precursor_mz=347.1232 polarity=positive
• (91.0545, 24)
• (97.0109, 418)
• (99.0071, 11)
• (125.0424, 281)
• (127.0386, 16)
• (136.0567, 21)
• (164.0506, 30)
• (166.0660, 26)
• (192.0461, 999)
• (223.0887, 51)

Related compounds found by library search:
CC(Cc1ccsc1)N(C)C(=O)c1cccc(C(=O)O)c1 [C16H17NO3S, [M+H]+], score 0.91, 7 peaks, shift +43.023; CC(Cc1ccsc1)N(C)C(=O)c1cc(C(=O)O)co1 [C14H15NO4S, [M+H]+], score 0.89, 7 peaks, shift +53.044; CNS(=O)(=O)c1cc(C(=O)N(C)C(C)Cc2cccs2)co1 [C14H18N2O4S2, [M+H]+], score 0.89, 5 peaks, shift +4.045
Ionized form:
[M+H]+
Possible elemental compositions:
C18H19FN2O2S (+2.3 ppm), C8H17F3N8O2S (+3.5 ppm), C13H20ClFN6S (+4.8 ppm), C16H18F4N2S (+9.4 ppm); 89 CHNOPSFCl formulas within 10 ppm
Identify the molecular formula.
C18H19FN2O2S
Label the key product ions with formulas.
223.0887 C11H12FN2O2+; 192.0461 C10H7FNO2+; 164.0506 C9H7FNO+; 125.0424 C7H9S+; 97.0109 C5H5S+
What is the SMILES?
c1(CC(C)N(C)C(=O)c2cc3c(cc2F)NC(=O)CC3)cccs1
MS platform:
Bruker timsTOF Pro 2
Energy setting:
40 eV
CCS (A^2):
177.9
